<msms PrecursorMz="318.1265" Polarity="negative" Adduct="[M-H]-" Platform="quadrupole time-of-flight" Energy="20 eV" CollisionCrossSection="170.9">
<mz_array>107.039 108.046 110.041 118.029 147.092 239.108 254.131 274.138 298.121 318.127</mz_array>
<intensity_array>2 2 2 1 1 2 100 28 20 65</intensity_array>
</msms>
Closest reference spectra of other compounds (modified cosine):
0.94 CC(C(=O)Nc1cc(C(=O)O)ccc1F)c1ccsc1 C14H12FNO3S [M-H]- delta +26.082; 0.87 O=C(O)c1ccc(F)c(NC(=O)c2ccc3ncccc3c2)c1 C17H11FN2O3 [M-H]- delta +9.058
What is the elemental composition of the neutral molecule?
C16H18FN3O3
What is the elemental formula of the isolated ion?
C16H17FN3O3-
Which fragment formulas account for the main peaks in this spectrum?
298.121 C16H16N3O3-; 274.138 C15H17FN3O-
Give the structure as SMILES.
Cc1nn(C)c(C)c1C(C)C(=O)Nc1cc(C(=O)O)ccc1F
